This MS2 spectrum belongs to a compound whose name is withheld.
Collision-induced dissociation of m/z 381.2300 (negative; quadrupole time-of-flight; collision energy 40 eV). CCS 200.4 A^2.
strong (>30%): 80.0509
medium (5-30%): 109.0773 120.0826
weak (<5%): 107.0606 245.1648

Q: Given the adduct [M-H]-, what is the neutral mass? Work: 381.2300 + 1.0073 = 382.2373 Da.
Formula: C22H30N4O2, +1.0 ppm, RDBE 10 (one of 42 candidates at 10 ppm).
Proposed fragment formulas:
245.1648 C15H21N2O-, loss of C7H8N2O
120.0826 C8H10N-, loss of C14H19N3O2
109.0773 C6H9N2-, loss of C16H20N2O2
107.0606 C6H7N2-, loss of C16H22N2O2
80.0509 C5H6N-, loss of C17H23N3O2
Each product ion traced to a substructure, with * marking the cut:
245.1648 *NCC1(C(=O)Nc2ccc(C)c(C)c2)CCCC1
120.0826 *Nc1ccc(C)c(C)c1
109.0773 *C1(C#N)CCCNC1
107.0606 *C1(C#N)CCCNC1
Confirmed: Cc1ccc(NC(=O)C2(CNC(=O)C3(C#N)CCCNC3)CCCC2)cc1C (C22H30N4O2).
Chiral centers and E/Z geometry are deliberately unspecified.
